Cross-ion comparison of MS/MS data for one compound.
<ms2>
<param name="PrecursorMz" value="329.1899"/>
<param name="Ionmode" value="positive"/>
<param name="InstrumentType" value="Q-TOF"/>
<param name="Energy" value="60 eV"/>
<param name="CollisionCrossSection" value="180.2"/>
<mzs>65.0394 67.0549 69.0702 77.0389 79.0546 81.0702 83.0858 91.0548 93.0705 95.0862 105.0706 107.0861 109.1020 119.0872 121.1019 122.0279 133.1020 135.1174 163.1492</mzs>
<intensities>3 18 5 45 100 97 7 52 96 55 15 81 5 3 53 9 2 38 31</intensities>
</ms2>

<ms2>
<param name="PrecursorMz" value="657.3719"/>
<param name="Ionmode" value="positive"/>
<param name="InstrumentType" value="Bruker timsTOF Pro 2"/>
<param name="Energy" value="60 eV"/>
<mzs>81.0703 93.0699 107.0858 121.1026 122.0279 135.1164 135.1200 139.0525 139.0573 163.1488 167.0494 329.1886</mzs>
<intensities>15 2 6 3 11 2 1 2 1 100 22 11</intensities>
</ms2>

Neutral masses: 328.1826 from 329.1899 as [M+H]+, 328.1823 from 657.3719 as [2M+H]+.
{"formula": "C16H28N2O3S", "fragments": "from the [2M+H]+ precursor, 329.1886 C16H29N2O3S+; 163.1488 C12H19+; 122.0279 C3H8NO2S+; 107.0858 C8H11+; 81.0703 C6H9+", "smiles": "CC(NS(C)(=O)=O)C(=O)NC(C)C12CC3CC(CC(C3)C1)C2"}
